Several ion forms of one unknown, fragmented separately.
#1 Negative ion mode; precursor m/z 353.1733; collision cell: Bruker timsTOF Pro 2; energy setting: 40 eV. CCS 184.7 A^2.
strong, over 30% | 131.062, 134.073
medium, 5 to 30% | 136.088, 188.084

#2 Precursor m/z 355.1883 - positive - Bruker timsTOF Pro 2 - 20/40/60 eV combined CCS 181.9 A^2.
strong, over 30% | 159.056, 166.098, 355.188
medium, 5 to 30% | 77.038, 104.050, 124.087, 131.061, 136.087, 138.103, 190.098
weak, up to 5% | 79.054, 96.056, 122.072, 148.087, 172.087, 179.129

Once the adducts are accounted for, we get 354.1806 from 353.1733 as [M-H]-; 354.1810 from 355.1883 as [M+H]+.
Which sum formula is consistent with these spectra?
C18H22N6O2
Write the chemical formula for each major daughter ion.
from the [M-H]- precursor, 188.084 C10H10N3O-, 136.088 C7H10N3-, 134.073 C7H8N3-, 131.062 C8H7N2-
Structure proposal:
Cc1ccn2cc(C(=O)N(C)CC3OCCC3c3nc(C)n[nH]3)nc2c1
